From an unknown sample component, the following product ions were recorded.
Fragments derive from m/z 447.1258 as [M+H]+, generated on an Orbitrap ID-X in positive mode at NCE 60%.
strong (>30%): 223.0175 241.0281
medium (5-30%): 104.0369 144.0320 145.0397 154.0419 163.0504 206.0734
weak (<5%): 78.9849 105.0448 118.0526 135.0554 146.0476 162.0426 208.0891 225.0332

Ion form [M+H]+; neutral M computed as 447.1258 - 1.0073 = 446.1185.
Candidates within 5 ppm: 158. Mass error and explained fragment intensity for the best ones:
C13H23N10O2PS2 +0.2 ppm, 100%
C16H20F2N6O5S +0.3 ppm, 100%
C17H24FN4O5PS -0.9 ppm, 100%
C21H23ClN4O3S +1.3 ppm, 100%
Fragments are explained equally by C21H23ClN4O3S and C13H23N10O2PS2; identified formula C21H23ClN4O3S (+1.3 ppm, RDBE 12).
What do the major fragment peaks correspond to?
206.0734 C12H13ClN+, loss of C9H11N3O3S
154.0419 C8H9ClN+, loss of C13H15N3O3S
145.0397 C8H5N2O+, loss of C13H19ClN2O2S
118.0526 C7H6N2+, loss of C14H18ClN2O3S
105.0448 C6H5N2+, loss of C15H19ClN2O3S
78.9849 CH3O2S+, loss of C20H21ClN4O
Fragment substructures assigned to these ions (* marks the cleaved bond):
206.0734 *CC1CCN(c2cc(Cl)ccc2C)C1
145.0397 *C(=O)c1nc(*)n2ccccc12
118.0526 *c1nc(*)n2ccccc12
78.9849 *S(C)(=O)=O
This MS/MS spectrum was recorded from Cc1ccc(Cl)cc1N1CCC(CNC(=O)c2nc(S(C)(=O)=O)n3ccccc23)C1, which has the formula C21H23ClN4O3S.
